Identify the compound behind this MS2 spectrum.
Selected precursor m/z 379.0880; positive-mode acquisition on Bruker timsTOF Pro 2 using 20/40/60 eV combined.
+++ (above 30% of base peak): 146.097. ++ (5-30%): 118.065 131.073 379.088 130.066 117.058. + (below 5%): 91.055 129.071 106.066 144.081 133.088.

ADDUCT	[M+H]+
FORMULA	C18H19ClN2O3S
SMILES	CC1Cc2ccccc2N1CC(=O)Nc1cc(S(C)(=O)=O)ccc1Cl
